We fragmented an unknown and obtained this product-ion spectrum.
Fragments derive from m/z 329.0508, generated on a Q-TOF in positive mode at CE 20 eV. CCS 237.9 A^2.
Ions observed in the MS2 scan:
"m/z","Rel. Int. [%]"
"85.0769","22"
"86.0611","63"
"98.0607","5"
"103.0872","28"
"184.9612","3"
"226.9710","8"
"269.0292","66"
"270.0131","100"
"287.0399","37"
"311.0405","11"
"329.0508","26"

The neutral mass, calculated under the [M+H]+ assumption, is 329.0508 - 1.0073 = 328.0435 Da.
Elemental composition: C13H17BrN2O3, +3.9 ppm, RDBE 6.
Working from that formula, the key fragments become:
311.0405 C13H16BrN2O2+, loss of water (H2O)
287.0399 C11H16BrN2O2+, loss of ketene (C2H2O)
270.0131 C11H13BrNO2+, loss of C2H5NO
269.0292 C11H14BrN2O+, loss of C2H4O2
226.9710 C9H8BrO2+, loss of C4H10N2O
103.0872 C4H11N2O+, loss of C9H7BrO2
98.0607 C5H8NO+, loss of C8H10BrNO2
86.0611 C4H8NO+, loss of C9H10BrNO2
85.0769 C4H9N2+, loss of C9H9BrO3
Pieces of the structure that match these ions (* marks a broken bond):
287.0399 *NCCNC(=O)CCOc1cccc(Br)c1
270.0131 *CCNC(=O)CCOc1cccc(Br)c1
226.9710 *C(=O)CCOc1cccc(Br)c1
103.0872 *NCCNC(C)=O
Identification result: 3-(3-bromophenoxy)-N-(2-acetamidoethyl)propanamide (C13H17BrN2O3) with SMILES CC(=O)NCCNC(=O)CCOc1cccc(Br)c1.
